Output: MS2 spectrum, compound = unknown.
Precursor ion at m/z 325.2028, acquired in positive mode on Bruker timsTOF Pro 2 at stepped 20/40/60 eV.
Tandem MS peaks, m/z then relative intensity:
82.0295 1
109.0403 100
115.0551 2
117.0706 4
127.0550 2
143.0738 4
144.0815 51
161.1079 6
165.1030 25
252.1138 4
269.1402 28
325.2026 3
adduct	[M+H]+
formula	C19H24N4O
groups	amide; benzene ring; indole; pyrazole
smiles	Cc1c(C(=O)NCCc2c[nH]c3ccccc23)cnn1C(C)(C)C
